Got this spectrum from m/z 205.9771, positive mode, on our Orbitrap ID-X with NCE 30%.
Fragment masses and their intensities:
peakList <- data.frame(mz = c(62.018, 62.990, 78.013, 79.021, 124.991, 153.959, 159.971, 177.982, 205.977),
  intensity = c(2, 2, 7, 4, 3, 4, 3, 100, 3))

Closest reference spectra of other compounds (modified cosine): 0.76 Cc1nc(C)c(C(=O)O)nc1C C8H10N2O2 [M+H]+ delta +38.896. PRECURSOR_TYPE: [M+H]+. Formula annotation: C7H5Cl2NO2. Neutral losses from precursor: CO (carbon monoxide) to 177.982. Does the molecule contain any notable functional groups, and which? carboxylic acid, pyridine, aryl chloride. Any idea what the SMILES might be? O=C(O)Cc1ncc(Cl)cc1Cl.
